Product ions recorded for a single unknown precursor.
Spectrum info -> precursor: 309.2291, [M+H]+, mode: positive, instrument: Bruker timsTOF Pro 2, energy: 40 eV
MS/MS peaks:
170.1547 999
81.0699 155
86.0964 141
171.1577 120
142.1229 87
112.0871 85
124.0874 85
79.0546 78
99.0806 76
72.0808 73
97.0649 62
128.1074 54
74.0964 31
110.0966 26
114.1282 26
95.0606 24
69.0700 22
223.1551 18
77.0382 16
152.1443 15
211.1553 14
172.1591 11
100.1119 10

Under [M+H]+, neutral M equals 309.2291 - 1.0073 = 308.2218 Da.
Exam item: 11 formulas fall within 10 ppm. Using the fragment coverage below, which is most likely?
C13H29FN4O3 -1.8 ppm, 69%
C16H28N4O2 +1.9 ppm, 95%
C14H33N2O3P -3.4 ppm, 78%
C13H32N4O2S -9.0 ppm, 69%
C14H27F3N4 +9.9 ppm, 40%
The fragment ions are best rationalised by C16H28N4O2 (delta +1.9 ppm, RDBE 5).
Fragment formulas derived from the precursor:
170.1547 C10H20NO+, loss of C6H9N3O
142.1229 C8H16NO+, loss of C8H13N3O
124.0874 C6H10N3+, loss of C10H19NO2
112.0871 C5H10N3+, loss of C11H19NO2
86.0964 C5H12N+, loss of C11H17N3O2
81.0699 C6H9+, loss of C10H20N4O2
79.0546 C6H7+, loss of C10H22N4O2
Fragment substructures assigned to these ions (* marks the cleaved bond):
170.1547 *CN(CCC)CC1CCCCO1
112.0871 *Nc1c(C)n[nH]c1C
86.0964 *CN(C*)CCC
Everything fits CCCN(CC(=O)Nc1c(C)n[nH]c1C)CC1CCCCO1, a C16H28N4O2 molecule.
Note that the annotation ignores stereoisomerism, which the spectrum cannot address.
